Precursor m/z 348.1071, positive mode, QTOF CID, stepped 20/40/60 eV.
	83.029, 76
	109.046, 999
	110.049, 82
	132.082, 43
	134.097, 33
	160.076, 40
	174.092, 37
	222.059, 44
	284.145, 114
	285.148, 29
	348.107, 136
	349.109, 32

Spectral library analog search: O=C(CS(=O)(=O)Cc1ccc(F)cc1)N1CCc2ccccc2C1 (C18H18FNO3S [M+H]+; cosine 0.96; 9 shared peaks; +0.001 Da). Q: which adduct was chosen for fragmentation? [M+H]+. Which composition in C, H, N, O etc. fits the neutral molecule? C18H18FNO3S. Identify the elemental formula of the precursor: C18H19FNO3S+. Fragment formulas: 222.059 C11H12NO2S+; 160.076 C10H10NO+; 109.046 C7H6F+. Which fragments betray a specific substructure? 109.046 = fluorobenzyl. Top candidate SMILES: O=C(CS(=O)(=O)Cc1ccccc1F)N1CCc2ccccc2C1.
